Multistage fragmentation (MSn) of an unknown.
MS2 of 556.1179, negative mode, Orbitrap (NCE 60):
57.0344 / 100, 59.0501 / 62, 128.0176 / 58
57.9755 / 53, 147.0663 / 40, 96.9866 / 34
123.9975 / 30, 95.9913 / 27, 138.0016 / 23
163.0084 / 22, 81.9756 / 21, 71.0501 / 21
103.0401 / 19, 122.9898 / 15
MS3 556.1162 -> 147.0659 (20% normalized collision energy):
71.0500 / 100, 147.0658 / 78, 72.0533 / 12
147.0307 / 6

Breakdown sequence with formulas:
C21H26N5O9S2- -(C15H15N5O5S2)-> C6H11O4-
Q: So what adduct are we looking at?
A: [M-H]-
Q: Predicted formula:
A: C21H27N5O9S2
Q: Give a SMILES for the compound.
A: COCC1=C(C(=O)OC(C)OC(=O)OC(C)C)N2C(=O)C(NC(=O)C(=NOC)c3csc(N)n3)C2SC1
Q: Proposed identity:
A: cefpodoxime proxetil
